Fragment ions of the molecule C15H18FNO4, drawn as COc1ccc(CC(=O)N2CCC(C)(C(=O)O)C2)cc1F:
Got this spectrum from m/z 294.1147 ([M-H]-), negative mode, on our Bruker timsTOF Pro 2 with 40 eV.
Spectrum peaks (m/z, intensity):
big peaks (above 30% of base peak) at m/z 128.071 [C6H10NO2-].
mid-size peaks (5-30%) at m/z 124.032.
